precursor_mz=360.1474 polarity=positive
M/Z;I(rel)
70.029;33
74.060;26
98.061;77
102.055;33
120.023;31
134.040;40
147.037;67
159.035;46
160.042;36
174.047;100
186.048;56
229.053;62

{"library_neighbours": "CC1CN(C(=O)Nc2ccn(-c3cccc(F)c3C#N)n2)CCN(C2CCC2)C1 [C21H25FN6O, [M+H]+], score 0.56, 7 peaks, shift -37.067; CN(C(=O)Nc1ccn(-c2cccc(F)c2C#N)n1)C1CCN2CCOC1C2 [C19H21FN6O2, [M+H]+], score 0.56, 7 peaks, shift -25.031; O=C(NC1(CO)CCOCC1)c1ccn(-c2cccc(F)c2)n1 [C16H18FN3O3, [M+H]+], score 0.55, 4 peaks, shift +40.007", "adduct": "[M+H]+", "neutral_mass": "359.1394", "candidate_formulas": "C19H22ClN3O2 (+0.2 ppm), C11H26ClN5O4S (+2.0 ppm), C17H18FN5O3 (+2.1 ppm), C17H21N5O2S (-4.1 ppm), C12H27ClFN5S2 (+5.8 ppm); 67 CHNOPSFCl formulas within 10 ppm", "formula": "C17H18FN5O3", "fragments": "229.053 C11H6FN4O+; 186.048 C10H5FN3+; 174.047 C9H5FN3+; 159.035 C9H4FN2+; 120.023 C7H3FN+; 102.055 C4H8NO2+; 98.061 C5H8NO+; 70.029 C3H4NO+", "rdbe": "11", "smiles": "COCC1CN(C(=O)Nc2ccn(-c3cccc(F)c3C#N)n2)CCO1", "instrument": "Bruker timsTOF Pro 2", "collision_energy": "60 eV", "ccs": "182.1"}
